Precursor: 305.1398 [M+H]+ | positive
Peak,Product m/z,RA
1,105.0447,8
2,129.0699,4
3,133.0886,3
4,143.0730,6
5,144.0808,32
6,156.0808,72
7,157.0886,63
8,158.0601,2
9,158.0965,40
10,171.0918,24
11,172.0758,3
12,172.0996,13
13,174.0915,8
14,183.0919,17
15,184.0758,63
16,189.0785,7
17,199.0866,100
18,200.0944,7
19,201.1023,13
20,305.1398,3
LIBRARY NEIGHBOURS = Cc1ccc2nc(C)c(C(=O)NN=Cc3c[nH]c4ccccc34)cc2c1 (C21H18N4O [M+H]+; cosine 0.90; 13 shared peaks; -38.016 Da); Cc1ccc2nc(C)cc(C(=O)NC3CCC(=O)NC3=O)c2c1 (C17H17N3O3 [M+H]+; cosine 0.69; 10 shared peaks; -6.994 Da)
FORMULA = C18H16N4O
FRAGMENTS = 199.0866 C12H11N2O+; 184.0758 C12H10NO+; 158.0965 C11H12N+; 157.0886 C11H11N+; 156.0808 C11H10N+
SMILES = Cc1ccc2nc(C)c(C(=O)NN=Cc3cccnc3)cc2c1
INSTRUMENT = Orbitrap ID-X
COLLISION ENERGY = NCE 45
